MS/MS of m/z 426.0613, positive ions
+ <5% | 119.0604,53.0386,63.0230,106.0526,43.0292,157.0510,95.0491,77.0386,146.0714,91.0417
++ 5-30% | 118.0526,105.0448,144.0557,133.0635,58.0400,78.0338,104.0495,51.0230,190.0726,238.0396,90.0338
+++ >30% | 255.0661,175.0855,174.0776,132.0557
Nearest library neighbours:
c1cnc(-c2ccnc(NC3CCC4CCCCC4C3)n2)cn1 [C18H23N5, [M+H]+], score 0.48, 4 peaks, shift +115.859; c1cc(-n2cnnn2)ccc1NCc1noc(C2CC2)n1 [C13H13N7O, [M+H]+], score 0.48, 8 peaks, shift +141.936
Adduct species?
[M+H]+
What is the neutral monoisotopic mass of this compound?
425.0540
Formulas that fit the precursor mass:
C15H13F2N7O2S2 (0.0 ppm), C10H16F4N5O5PS (-1.3 ppm), C17H8F5N5O3 (-1.7 ppm), C12H20ClF3N3O4PS (-2.9 ppm); 133 CHNOPSFCl formulas within 5 ppm
Elemental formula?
C15H13F2N7O2S2
Can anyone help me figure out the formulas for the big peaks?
255.0661 C8H11N6O2S+, 238.0396 C8H8N5O2S+, 174.0776 C8H8N5+, 90.0338 C6H4N+
Output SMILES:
Nc1nc(Nc2ccc(S(N)(=O)=O)cc2)nn1C(=S)Nc1c(F)cccc1F
What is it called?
Cdk1/2 Inhibitor III
Instrument:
Orbitrap ID-X, MSn scans merged into one pseudo-MS2
Collision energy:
stepped or merged NCE 15/20/40/60
